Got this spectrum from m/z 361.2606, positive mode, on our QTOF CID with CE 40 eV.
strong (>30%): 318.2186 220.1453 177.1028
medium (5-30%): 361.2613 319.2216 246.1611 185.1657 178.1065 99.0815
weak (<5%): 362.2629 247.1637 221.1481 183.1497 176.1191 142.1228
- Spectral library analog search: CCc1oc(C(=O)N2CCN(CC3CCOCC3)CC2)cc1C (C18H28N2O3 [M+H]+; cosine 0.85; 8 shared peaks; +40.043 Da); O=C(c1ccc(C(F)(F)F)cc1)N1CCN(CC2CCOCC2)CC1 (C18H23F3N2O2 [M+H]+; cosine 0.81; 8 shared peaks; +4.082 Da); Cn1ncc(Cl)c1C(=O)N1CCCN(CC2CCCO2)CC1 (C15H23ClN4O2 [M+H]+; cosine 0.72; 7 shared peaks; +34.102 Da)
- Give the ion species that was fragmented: [M+H]+
- Formulas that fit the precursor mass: C20H32N4O2 (+2.2 ppm), C19H36O6 (+5.9 ppm), C15H30F2N8 (-7.8 ppm); 18 CHNOPSFCl formulas within 10 ppm
- Neutral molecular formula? C20H32N4O2
- Structure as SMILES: C1CCCC(c2cc(C(=O)N3CCN(CC4CCOCC4)CC3)[nH]n2)C1
